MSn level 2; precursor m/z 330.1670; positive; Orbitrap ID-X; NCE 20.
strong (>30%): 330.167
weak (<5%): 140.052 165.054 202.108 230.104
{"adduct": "[M+H]+", "candidate_formulas": "C15H19N7O2 (-0.9 ppm), C17H22F3NO2 (-1.6 ppm), C12H28FN3O2S2 (-3.0 ppm), C10H22F3N7S (-3.7 ppm); 18 CHNOPSFCl formulas within 5 ppm", "formula": "C15H19N7O2", "groups": "amide, lactam, piperidine, piperazine", "smiles": "O=C1CN(C(=O)C2CCN(c3ccc4nncn4n3)CC2)CCN1"}
